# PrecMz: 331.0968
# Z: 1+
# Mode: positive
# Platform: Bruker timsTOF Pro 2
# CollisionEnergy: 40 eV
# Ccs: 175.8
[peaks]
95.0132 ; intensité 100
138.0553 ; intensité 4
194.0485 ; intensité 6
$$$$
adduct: [M+H]+
formula: C16H15ClN4O2
fragments: 194.0485 C9H9ClN3+, 138.0553 C7H8NO2+, 95.0132 C5H3O2+
smiles: c1(Cl)cnc(N2CCN(C(=O)c3ccco3)CC2)c(C#N)c1C
